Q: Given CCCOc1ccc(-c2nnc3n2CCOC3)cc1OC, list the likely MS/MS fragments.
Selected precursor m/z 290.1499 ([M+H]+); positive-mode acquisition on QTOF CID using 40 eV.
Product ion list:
strong (>30%): 248.104 [C12H14N3O3+] 246.088 [C12H12N3O3+] 233.080 [C11H11N3O3+] 150.055
medium (5-30%): 290.151 [C15H20N3O3+] 205.085 204.077 [C10H10N3O2+] 189.053 176.071 135.032
weak (<5%): 218.094 [C11H12N3O2+] 217.085 203.069 192.101 124.052 [C5H6N3O+]
